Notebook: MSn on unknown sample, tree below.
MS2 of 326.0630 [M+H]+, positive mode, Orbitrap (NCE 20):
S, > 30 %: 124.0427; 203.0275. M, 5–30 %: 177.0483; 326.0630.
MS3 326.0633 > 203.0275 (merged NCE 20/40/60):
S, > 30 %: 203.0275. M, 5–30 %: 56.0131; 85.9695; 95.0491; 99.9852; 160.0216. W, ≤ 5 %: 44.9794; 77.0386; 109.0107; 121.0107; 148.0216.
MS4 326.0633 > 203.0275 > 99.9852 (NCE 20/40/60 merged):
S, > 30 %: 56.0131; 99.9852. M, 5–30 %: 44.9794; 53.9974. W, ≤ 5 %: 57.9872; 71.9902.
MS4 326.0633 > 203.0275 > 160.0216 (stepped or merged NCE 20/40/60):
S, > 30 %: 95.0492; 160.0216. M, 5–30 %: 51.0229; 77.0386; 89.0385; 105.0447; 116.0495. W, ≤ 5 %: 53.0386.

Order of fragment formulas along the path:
C13H16N3O3S2+ -(C3H9NO2S)-> C10H7N2OS+ -(C7H5N)-> C3H2NOS+
C13H16N3O3S2+ -(C3H9NO2S)-> C10H7N2OS+ -(CHNO)-> C9H6NS+
Assigned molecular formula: C13H15N3O3S2. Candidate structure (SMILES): CS(=O)(=O)CCNC(=O)Nc1cc(-c2ccccc2)ns1.
